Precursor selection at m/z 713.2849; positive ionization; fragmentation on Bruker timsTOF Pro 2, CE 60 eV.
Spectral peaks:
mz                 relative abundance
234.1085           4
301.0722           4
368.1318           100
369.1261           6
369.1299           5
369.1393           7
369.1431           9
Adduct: [2M+Na]+
Formula: C21H19N3O2
